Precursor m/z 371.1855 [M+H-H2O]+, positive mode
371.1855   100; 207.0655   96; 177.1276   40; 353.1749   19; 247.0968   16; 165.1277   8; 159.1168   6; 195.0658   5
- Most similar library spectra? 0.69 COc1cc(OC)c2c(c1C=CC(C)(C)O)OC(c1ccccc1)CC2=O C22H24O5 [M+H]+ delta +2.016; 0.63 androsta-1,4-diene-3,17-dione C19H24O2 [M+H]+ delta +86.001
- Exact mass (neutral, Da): 388.1886
- Elemental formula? C22H28O6
- Composition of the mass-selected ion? C22H27O5+
- Which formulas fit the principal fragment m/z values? 353.1749 C22H25O4+, 247.0968 C14H15O4+, 207.0655 C11H11O4+, 195.0658 C10H11O4+, 177.1276 C12H17O+, 165.1277 C11H17O+, 159.1168 C12H15+
- State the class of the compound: Terpene lactones
- Structure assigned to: Mycophenolic acid IV
- Output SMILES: COc1c(C)c2c(c(O)c1CC=C(C)CCC=C(C)CCC(=O)O)C(=O)OC2
- Which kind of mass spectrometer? Orbitrap ID-X
- Energy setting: NCE 20%
